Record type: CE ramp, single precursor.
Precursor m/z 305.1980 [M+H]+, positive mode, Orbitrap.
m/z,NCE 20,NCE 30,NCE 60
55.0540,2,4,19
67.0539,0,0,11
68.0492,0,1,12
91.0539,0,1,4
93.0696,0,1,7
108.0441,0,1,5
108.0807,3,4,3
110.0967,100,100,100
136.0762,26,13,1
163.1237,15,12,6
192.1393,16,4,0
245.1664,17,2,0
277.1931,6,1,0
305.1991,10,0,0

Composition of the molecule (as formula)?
C16H24N4O2
Q: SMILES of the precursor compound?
COCc1cn(C2CC3CCC(C2)N3C(=O)C2CCC2)nn1
